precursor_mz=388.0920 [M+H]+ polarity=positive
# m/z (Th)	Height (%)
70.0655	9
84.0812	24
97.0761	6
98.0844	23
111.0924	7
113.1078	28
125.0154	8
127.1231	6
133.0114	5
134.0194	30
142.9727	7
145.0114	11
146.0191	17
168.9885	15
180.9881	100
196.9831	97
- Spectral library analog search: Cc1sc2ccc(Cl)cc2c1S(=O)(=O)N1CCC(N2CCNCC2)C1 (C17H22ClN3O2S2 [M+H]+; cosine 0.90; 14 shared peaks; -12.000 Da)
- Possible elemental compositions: C16H22ClN3O2S2 (+1.4 ppm), C15H21Cl2F2NO4 (+8.1 ppm), C14H21F3NO4PS (-8.7 ppm), C16H19FNO7P (-9.3 ppm); 167 CHNOPSFCl formulas within 10 ppm
- Predicted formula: C16H22ClN3O2S2
- Which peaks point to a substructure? 125.0154 = chlorobenzyl
- Does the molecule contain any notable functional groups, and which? tertiary amine, sulfonamide, benzene ring, piperazine, thiophene, aryl chloride
- Tentative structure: Cc1sc2ccc(Cl)cc2c1S(=O)(=O)NCCN1CCN(C)CC1
- MS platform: Bruker timsTOF Pro 2
- CE: 60 eV
- Collision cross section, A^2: 185.4
